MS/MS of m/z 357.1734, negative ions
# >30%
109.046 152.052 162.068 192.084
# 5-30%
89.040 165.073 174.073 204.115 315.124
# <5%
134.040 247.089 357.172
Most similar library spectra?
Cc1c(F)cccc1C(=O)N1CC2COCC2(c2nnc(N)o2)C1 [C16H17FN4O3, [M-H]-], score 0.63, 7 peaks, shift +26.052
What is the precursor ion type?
[M-H]-
Suggest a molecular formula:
C19H23FN4O2
Annotate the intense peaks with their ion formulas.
247.089 C13H12FN2O2-, 192.084 C11H11FNO-, 174.073 C11H9FN-, 165.073 C10H10FO-, 152.052 C8H7FNO-, 134.040 C8H5FN-, 109.046 C7H6F-, 89.040 C7H5-
Anyone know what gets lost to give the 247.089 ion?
C6H10N2
Best-matching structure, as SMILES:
Cc1ccc(C(=O)NC2CCC(=O)NC2c2ccnn2C(C)C)cc1F
Instrument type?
Bruker timsTOF Pro 2
Which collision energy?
40 eV
Collision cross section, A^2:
190.1
